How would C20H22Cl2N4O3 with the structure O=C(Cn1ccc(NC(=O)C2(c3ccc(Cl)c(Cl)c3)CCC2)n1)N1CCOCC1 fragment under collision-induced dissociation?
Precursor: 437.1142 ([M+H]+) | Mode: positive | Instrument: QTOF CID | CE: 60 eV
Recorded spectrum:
mzs = [96.0558, 100.0761, 129.0702, 136.0078, 150.0233, 158.9768, 163.0313, 164.0391, 170.9768, 199.0085, 266.0256, 294.0198]
intensities = [15, 20, 22, 13, 12, 15, 13, 31, 100, 22, 25, 11]
